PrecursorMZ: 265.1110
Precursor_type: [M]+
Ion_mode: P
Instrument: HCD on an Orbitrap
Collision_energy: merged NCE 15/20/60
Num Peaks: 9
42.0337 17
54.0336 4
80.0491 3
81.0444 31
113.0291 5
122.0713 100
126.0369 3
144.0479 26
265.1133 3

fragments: 144.0479 C6H10NOS+, 126.0369 C6H8NS+, 122.0713 C6H8N3+, 113.0291 C5H7NS+
formula: C12H17N4OS+
name: thiamine
smiles: C(O)Cc1sc[n+](Cc2cnc(C)nc2N)c1C
